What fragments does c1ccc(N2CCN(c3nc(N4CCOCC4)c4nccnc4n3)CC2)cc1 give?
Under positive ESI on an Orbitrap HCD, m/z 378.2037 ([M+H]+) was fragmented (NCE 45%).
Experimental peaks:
dominant (30-100%): 259.1299
intermediate (5-30%): 146.0963 174.0775 285.1458 378.2034
minor (0-5%): 104.0494 188.0932 215.1040
